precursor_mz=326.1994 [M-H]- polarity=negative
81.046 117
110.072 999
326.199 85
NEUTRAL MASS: 327.2059
FORMULA: C18H25N5O
FRAGMENTS: 110.072 C5H8N3-, 81.046 C4H5N2-
SMILES: Cc1cc(CNC(=O)NCC2CN(C)CC2c2ccccc2)[nH]n1
NAME: rac-1-[(3-methyl-1H-pyrazol-5-yl)methyl]-3-{[(3R,4R)-1-methyl-4-phenylpyrrolidin-3-yl]methyl}urea
INSTRUMENT: Bruker timsTOF Pro 2
COLLISION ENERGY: stepped 20/40/60 eV
CCS: 180.3
